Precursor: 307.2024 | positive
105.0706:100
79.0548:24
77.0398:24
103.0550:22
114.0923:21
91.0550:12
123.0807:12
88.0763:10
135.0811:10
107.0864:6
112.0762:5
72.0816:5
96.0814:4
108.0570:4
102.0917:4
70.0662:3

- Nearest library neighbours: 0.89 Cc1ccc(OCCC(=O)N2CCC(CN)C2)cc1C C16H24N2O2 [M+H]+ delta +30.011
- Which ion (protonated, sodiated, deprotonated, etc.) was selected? [M+H]+
- Top-ranked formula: C17H26N2O3
- Give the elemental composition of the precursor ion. C17H27N2O3+
- What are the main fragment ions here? 123.0807 C8H11O+, 114.0923 C6H12NO+, 105.0706 C8H9+, 103.0550 C8H7+, 91.0550 C7H7+, 88.0763 C4H10NO+, 79.0548 C6H7+, 77.0398 C6H5+
- Hydrogen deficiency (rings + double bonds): 6
- Elucidated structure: Cc1cc(C)cc(OCCC(=O)NCC2CN(C)CCO2)c1
- Instrument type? Bruker timsTOF Pro 2
- Collision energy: 60 eV
- CCS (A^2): 165.7
